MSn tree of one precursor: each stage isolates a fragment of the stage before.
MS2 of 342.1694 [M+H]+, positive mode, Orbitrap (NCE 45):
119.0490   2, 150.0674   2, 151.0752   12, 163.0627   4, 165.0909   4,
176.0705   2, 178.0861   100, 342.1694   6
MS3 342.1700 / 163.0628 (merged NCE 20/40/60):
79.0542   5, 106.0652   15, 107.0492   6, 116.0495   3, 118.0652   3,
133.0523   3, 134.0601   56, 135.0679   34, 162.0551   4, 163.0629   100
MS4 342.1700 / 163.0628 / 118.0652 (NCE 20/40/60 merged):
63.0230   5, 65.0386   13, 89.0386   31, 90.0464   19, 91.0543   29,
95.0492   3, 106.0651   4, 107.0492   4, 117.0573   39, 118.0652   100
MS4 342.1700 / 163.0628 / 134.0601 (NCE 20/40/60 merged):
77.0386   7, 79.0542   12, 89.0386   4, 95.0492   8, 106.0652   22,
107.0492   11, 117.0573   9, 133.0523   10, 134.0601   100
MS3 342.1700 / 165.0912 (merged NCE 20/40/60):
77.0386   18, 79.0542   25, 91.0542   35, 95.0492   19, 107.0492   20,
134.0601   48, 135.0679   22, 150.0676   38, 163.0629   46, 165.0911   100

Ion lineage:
C20H24NO4+, minus C11H15O2 gives C9H9NO2+, minus CHO2 gives C8H8N+
C20H24NO4+, minus C11H15O2 gives C9H9NO2+, minus CHO gives C8H8NO+
C20H24NO4+, minus C10H11NO2 gives C10H13O2+
Molecular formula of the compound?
C20H23NO4
Which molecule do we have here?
(+)-Corypalmine
Connectivity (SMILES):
COc1cc2c(cc1O)CCN1Cc3c(ccc(OC)c3OC)CC21
Biological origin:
Annona leptopetala, Guatteria friesiana, among others
